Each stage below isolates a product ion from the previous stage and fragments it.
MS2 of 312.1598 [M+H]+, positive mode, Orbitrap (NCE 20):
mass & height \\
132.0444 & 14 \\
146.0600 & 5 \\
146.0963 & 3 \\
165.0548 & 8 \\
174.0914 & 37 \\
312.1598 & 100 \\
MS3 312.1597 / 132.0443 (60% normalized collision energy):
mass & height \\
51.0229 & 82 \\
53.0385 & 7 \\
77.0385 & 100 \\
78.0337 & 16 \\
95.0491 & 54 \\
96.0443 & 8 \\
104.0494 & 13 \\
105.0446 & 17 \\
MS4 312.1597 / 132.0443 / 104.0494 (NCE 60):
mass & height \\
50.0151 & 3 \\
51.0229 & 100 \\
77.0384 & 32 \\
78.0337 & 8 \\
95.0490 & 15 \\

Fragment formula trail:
C19H22NO3+, minus C11H16O2 gives C8H6NO+, minus CO gives C7H6N+
{"formula": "C19H21NO3", "smiles": "COc1ccc(C(=O)N2CCCCc3ccccc32)cc1OC"}
